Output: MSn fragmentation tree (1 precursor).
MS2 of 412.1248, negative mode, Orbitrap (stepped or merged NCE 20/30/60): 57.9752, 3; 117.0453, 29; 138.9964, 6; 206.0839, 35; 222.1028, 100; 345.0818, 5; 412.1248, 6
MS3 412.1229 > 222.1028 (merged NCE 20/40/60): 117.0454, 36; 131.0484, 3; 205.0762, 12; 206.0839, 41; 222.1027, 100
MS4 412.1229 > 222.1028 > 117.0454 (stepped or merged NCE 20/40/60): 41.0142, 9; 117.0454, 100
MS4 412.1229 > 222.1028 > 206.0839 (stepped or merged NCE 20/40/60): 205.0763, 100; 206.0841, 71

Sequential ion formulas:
C23H18N5OS- -(C9H6N2OS)-> C14H12N3- -(C7H7N)-> C7H5N2-
C23H18N5OS- -(C9H6N2OS)-> C14H12N3- -(H2N)-> C14H10N2-
So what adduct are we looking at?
[M-H]-
Predicted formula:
C23H19N5OS
Translate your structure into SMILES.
O=C(Cc1csc(-n2cccc2)n1)NC(c1ccccc1)c1nc2ccccc2[nH]1
